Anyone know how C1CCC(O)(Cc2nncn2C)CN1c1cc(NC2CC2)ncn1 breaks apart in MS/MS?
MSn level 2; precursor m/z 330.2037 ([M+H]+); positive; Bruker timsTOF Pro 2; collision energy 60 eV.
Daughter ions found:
<mass_to_charge>107.061 121.077 133.077 134.073 135.070 161.083 163.099 177.115 189.113 233.141</mass_to_charge>
<ab>45 12 19 13 35 28 88 63 20 100</ab>
<label>"C6H7N2+" "C7H9N2+" "C8H9N2+" "C7H8N3+" "" "C8H9N4+" "C8H11N4+" "C9H13N4+" "C10H13N4+" "C12H17N4O+"</label>
